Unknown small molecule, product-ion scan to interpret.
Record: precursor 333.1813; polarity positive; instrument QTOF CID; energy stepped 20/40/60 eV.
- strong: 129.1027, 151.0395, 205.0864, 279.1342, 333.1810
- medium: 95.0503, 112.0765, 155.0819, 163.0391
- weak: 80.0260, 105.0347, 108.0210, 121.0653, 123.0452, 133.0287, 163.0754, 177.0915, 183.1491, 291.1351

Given [M+H]+, one obtains M = 333.1813 - 1.0073 = 332.1740 Da.
With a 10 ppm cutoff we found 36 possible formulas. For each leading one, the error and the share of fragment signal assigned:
C11H24N8O2S -0.8 ppm, 98%
C18H24N2O4 +1.3 ppm, 99%
C16H26F2N2OS +1.9 ppm, 91%
C13H25ClN6O2 +3.8 ppm, 98%
C11H21FN8O3 +5.9 ppm, 96%
Rather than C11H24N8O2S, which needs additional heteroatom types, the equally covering C18H24N2O4 is selected (+1.3 ppm, RDBE 8).
Fragment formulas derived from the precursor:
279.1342 C14H19N2O4+, loss of C4H6
205.0864 C12H13O3+, loss of C6H12N2O
151.0395 C8H7O3+, loss of C10H18N2O
129.1027 C6H13N2O+, loss of C12H12O3
112.0765 C6H10NO+, loss of C12H15NO3
Product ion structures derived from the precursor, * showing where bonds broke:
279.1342 *Oc1cc(OC)ccc1C(=O)N1CCC(CC(N)=O)C1
205.0864 *C(=O)c1ccc(OC)cc1OCC1CC1
151.0395 *Oc1cc(OC)ccc1C(*)=O
129.1027 *N1CCC(CC(N)=O)C1
Result: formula C18H24N2O4, SMILES COc1ccc(C(=O)N2CCC(CC(N)=O)C2)c(OCC2CC2)c1
